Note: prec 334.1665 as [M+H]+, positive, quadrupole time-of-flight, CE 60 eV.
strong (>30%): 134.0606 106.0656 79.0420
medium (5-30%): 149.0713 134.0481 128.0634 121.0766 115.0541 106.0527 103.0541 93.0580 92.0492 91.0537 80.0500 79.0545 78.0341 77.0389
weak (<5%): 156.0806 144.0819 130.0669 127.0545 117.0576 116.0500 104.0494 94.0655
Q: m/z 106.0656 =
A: C7H8N+
Q: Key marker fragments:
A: 77.0389 = phenyl
Q: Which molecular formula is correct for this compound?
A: C19H19N5O
Q: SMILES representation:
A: O=C(CCc1cccnc1)N1CC(n2cc(-c3ccccc3)nn2)C1
Q: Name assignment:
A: 1-[3-(4-phenyl-1H-1,2,3-triazol-1-yl)azetidin-1-yl]-3-(pyridin-3-yl)propan-1-one
